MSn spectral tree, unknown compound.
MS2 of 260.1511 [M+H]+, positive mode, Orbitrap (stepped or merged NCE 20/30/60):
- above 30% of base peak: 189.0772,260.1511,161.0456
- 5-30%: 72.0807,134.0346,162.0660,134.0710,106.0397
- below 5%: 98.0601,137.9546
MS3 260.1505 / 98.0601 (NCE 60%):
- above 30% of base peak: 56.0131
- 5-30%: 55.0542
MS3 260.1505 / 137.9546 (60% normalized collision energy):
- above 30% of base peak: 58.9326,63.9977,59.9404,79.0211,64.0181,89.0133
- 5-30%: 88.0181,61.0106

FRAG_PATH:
C13H18N5O+, minus C8H10N4 gives C5H8NO+
1. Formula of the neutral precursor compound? C13H17N5O
2. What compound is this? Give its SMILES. CCn1cc(-c2[nH]ncc2C(=O)N2CCCC2)cn1
